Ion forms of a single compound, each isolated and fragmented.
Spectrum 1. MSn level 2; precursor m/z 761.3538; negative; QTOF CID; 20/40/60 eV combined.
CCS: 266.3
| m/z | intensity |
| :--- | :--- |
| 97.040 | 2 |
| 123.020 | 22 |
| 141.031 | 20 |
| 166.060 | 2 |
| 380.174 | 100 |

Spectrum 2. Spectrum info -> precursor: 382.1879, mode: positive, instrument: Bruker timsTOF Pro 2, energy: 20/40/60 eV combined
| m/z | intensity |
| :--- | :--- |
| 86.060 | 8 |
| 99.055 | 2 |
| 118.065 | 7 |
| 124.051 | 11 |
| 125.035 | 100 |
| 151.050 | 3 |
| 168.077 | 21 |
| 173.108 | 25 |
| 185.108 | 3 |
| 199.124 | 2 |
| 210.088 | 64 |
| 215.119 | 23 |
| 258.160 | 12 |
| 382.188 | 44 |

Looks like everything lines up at 381.1805 from 761.3538 as [2M-H]-, 381.1806 from 382.1879 as [M+H]+ neutral.
1. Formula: C20H23N5O3
2. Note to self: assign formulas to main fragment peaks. from the [M+H]+ precursor, 215.119 C13H15N2O+, 210.088 C9H12N3O3+, 173.108 C11H13N2+, 168.077 C7H10N3O2+, 125.035 C5H5N2O2+
3. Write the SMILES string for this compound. Cc1n[nH]c(C(=O)N2CCOCC2c2c(C)nn(-c3ccccc3)c2C)c1O
